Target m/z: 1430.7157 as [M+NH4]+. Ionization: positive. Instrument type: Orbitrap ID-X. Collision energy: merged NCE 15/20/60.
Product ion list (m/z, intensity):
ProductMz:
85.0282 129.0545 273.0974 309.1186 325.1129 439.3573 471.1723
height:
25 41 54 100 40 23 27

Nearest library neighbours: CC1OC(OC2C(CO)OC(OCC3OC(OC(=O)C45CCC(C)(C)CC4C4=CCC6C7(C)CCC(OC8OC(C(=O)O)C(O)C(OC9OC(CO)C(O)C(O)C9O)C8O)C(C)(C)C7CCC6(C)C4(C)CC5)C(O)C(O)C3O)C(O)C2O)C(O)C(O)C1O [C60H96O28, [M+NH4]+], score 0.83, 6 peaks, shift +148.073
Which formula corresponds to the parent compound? C66H108O32
Major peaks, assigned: 471.1723 C18H31O14+, 325.1129 C12H21O10+, 309.1186 C12H21O9+, 273.0974 C12H17O7+, 129.0545 C6H9O3+
Suggested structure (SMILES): CC1OC(OC2C(CO)OC(OCC3OC(OC(=O)C45CCC(C)(C)CC4C4=CCC6C7(C)CCC(OC8OC(CO)C(O)C(OC9OC(CO)C(O)C(O)C9O)C8O)C(C)(C)C7CCC6(C)C4(C)CC5)C(O)C(O)C3O)C(O)C2O)C(O)C(O)C1OC1OC(CO)C(O)C(O)C1O
